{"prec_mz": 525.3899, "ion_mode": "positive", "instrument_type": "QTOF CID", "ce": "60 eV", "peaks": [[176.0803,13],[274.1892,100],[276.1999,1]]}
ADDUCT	[2M+Na]+
FORMULA	C14H25N3O
FRAGMENTS	274.1892 C14H25N3NaO+; 176.0803 C7H11N3NaO+
SMILES	CC(C)n1ccc(C(=O)NC(C)(C)C(C)(C)C)n1
